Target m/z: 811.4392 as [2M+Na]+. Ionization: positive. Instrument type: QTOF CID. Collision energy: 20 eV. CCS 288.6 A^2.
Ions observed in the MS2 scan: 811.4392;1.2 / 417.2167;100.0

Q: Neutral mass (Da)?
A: 394.2256
Q: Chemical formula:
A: C24H30N2O3
Q: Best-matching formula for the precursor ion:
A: C48H60N4NaO6+
